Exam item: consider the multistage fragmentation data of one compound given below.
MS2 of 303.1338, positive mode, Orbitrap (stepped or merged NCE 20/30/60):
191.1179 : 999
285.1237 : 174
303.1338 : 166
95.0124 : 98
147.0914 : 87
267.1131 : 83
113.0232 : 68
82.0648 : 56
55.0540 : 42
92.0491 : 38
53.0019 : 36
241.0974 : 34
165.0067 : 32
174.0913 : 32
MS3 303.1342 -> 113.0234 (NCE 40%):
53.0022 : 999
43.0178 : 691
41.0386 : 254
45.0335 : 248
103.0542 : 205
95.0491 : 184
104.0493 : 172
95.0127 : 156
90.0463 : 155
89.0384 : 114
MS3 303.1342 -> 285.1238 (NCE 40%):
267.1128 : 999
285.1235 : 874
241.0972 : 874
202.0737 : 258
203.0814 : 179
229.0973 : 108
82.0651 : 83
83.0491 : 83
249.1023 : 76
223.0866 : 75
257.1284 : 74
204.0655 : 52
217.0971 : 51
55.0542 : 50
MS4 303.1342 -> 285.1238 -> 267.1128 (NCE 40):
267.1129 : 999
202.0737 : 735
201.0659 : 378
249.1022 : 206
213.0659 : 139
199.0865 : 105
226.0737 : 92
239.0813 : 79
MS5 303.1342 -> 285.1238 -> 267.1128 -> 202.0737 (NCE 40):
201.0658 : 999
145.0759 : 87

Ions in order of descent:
C16H19N2O4+ -(C11H14N2O)-> C5H5O3+
C16H19N2O4+ -(H2O)-> C16H17N2O3+ -(H2O)-> C16H15N2O2+ -(C5H5)-> C11H10N2O2+
Question: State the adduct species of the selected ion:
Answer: [M+H]+
Question: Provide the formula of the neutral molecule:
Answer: C16H18N2O4
Question: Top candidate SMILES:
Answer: O=C1CCCCN1c1cccc(NC(=O)C2(C(=O)O)CC2)c1
